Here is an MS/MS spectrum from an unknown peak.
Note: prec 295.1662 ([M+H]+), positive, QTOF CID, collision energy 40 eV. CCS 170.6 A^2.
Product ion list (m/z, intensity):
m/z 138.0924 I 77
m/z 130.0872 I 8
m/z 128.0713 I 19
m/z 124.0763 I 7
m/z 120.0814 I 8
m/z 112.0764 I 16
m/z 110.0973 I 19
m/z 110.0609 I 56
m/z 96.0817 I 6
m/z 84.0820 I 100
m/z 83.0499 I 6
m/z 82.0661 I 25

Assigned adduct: [M+H]+. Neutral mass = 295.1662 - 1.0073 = 294.1589 Da.
Entry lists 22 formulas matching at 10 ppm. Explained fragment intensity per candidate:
C8H22N8O2S +1.0 ppm, 98%
C15H22N2O4 +3.3 ppm, 100%
C9H23N6O3P +6.8 ppm, 98%
Fragment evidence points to C15H22N2O4; deviation +3.3 ppm, 6 rings plus double bonds.
Consistent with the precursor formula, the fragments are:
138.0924 C8H12NO+, loss of C7H11NO3
128.0713 C6H10NO2+, loss of C9H13NO2
110.0609 C6H8NO+, loss of C9H15NO3
84.0820 C5H10N+, loss of C10H13NO4
82.0661 C5H8N+, loss of C10H15NO4
Interpreted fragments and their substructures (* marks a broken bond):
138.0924 *Cc1c(CC)noc1CC
128.0713 *N1CCC(C)(C(=O)O)C1
84.0820 *N1CCC(*)(C)C1
82.0661 *N1CCC(*)(C)C1
Output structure CCc1noc(CC)c1CC(=O)N1CCC(C)(C(=O)O)C1, formula C15H22N2O4.
Isomeric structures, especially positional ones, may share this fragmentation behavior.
